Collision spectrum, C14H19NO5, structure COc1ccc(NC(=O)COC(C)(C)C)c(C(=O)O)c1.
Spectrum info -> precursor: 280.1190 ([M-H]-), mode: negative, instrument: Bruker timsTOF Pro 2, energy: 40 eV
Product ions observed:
78.035; 3
106.030; 9
107.038; 30
122.061; 3
134.025; 100
165.043; 9
221.106; 4
